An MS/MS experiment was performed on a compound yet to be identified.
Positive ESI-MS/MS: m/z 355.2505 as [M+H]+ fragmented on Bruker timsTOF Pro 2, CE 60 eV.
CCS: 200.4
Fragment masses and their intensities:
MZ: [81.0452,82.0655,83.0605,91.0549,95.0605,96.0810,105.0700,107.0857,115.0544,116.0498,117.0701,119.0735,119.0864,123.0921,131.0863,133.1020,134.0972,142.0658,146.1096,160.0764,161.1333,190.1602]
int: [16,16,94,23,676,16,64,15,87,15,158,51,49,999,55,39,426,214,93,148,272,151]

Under [M+H]+, neutral M equals 355.2505 - 1.0073 = 354.2432 Da.
Candidates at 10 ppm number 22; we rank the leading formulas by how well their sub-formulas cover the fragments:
C21H30N4O +3.6 ppm, 100%
C14H27FN10 +7.9 ppm, 90%
C18H31FN4O2 +0.3 ppm, 87%
C19H35N2O2P -1.1 ppm, 87%
C18H34N4OS -6.0 ppm, 87%
The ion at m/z 160.0764 discriminates the candidates: C21H30N4O gives C10H10NO+, while C14H27FN10 offers no subformula.
Best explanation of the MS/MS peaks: C21H30N4O (+3.6 ppm, RDBE 9).
Sub-formulas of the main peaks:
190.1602 C13H20N+, loss of C8H11N3O
161.1333 C12H17+, loss of C9H14N4O
160.0764 C10H10NO+, loss of C11H21N3
142.0658 C10H8N+, loss of C11H23N3O
134.0972 C9H12N+, loss of C12H19N3O
123.0921 C7H11N2+, loss of C14H20N2O
117.0701 C9H9+, loss of C12H22N4O
95.0605 C5H7N2+, loss of C16H24N2O
83.0605 C4H7N2+, loss of C17H24N2O
These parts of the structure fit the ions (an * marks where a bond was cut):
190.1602 *N1CCc2ccc(C(C)(C)C)cc2C1
160.0764 *C(=O)N1CCc2ccc(*)cc2C1
134.0972 *c1ccc2c(c1)CN(*)CC2
123.0921 *C(C)Cc1cc(C)[nH]n1
Identified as Cc1cc(CC(C)NC(=O)N2CCc3ccc(C(C)(C)C)cc3C2)n[nH]1 (molecular formula C21H30N4O).
